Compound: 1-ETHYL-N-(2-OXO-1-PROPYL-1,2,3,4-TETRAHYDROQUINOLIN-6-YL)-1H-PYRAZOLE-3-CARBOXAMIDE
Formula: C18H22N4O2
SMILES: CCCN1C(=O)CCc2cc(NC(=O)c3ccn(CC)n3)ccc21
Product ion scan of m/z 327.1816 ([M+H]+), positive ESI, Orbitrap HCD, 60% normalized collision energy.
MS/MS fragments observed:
large (30-100%): [95.0236 123.0549 141.0655]
medium (5-30%): [69.0444 97.0757 189.0655 285.1344]
small (0-5%): [84.0440 113.0342 138.0909 147.0547 161.0707 267.1235]
